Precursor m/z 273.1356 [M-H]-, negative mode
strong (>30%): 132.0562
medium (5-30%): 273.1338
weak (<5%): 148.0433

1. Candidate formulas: C14H18N4O2 (-0.4 ppm), C9H19ClN8 (+2.8 ppm), C9H21F3N4S (-3.7 ppm); 9 CHNOPSFCl formulas within 5 ppm
2. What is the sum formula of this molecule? C14H18N4O2
3. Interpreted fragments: 132.0562 C7H6N3-
4. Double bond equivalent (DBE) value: 8
5. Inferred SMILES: CC1(NC(=O)Nc2ccn3ccnc3c2)CCCOC1
6. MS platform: Orbitrap ID-X
7. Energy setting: NCE 20
